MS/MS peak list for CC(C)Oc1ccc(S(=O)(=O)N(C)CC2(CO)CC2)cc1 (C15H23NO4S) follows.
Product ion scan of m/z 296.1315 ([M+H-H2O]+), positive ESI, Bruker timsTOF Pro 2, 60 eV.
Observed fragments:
65.0384|0.17 "C5H5+"
79.0539|0.14 "C6H7+"
80.0511|0.07 "C5H6N+"
82.0642|0.12 "C5H8N+"
85.0098|0.07
93.0337|1.00 "C6H5O+"
133.0640|0.04 "C9H9O+"
CCS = 174.5
